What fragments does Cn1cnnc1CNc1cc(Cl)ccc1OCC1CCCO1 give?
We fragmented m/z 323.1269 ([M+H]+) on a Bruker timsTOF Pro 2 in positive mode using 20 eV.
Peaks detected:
strong (>30%): 84.0565 [C3H6N3+] 156.0218 [C7H7ClNO+] 240.0794 [C12H15ClNO2+] 323.1275 [C15H20ClN4O2+]
weak (<5%): 196.0534 [C10H11ClNO+] 239.0702 [C10H12ClN4O+]
CCS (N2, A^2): 171.2
